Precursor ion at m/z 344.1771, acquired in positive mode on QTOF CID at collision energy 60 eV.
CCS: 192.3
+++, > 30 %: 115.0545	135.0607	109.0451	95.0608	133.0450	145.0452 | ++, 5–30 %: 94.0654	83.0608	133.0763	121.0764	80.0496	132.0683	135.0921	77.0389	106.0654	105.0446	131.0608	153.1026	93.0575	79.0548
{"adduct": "[M+H]+", "diagnostic_ions": "109.0451 = fluorobenzyl", "formula": "C19H22FN3O2", "rdbe": "10", "smiles": "Cn1cc(C2CN(C(=O)CC=Cc3ccc(F)cc3)CC2CO)cn1"}
